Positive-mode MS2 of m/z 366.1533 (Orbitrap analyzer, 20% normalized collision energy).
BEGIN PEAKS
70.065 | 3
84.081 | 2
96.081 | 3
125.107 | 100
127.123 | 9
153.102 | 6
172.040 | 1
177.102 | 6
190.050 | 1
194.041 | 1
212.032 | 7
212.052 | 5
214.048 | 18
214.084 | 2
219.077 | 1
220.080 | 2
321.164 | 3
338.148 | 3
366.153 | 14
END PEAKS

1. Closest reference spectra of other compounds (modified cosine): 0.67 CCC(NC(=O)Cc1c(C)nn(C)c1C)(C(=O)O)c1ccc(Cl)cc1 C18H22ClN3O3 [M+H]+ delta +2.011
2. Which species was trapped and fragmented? [M+H]+
3. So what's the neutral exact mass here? 365.1463
4. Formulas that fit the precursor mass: C17H18F3N5O (-0.9 ppm), C22H23NO2S (+2.9 ppm), C10H24FN3O10 (+4.0 ppm); 34 CHNOPSFCl formulas within 5 ppm
5. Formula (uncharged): C17H18F3N5O
6. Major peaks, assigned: 153.102 C8H13N2O+; 127.123 C7H15N2+; 125.107 C7H13N2+; 96.081 C6H10N+; 70.065 C4H8N+
7. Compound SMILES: O=C(c1cn(-c2ccccc2C(F)(F)F)nn1)N1CCN2CCCC2C1
